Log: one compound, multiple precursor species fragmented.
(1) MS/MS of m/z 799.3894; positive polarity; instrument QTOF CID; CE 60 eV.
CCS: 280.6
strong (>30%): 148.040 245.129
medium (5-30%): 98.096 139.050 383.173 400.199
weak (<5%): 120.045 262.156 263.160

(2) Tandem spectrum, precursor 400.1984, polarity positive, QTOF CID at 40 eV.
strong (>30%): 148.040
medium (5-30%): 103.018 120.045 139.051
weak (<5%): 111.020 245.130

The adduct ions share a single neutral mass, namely 399.1911 from 799.3894 as [2M+H]+; 399.1911 from 400.1984 as [M+H]+.
formula	C20H25N5O4
fragments	from the [M+H]+ precursor, 245.130 C14H17N2O2+, 148.040 C8H6NO2+, 139.051 C6H7N2O2+, 120.045 C7H6NO+, 103.018 C7H3O+
smiles	CCOc1cc(C(=O)NC2CCN(C(=O)c3ccc(C(N)=O)cc3)CC2C)n[nH]1
name	N-[1-(4-carbamoylbenzoyl)-3-methylpiperidin-4-yl]-5-ethoxy-1H-pyrazole-3-carboxamide
